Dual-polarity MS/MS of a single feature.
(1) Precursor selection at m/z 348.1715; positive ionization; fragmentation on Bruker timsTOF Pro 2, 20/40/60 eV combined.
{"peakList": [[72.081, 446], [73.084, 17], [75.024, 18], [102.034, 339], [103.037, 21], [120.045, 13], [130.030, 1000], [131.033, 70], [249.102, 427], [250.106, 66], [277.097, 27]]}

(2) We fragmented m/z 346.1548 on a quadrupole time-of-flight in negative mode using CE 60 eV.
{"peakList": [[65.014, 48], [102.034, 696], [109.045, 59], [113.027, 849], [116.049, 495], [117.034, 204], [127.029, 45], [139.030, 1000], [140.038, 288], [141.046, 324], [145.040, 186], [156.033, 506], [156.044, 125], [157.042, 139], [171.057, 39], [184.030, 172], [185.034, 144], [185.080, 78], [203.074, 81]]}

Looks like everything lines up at 347.1642 from 348.1715 as [M+H]+; 347.1621 from 346.1548 as [M-H]- neutral.
1. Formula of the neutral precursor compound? C21H21N3O2
2. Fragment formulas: from the [M+H]+ precursor, 249.102 C16H13N2O+, 130.030 C8H4NO+, 102.034 C7H4N+, 72.081 C4H10N+
3. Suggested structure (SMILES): N#Cc1cccc(C(=O)NC(Cc2ccccc2)C(=O)N2CCCC2)c1
4. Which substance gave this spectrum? 3-cyano-N-[1-oxo-3-phenyl-1-(pyrrolidin-1-yl)propan-2-yl]benzamide
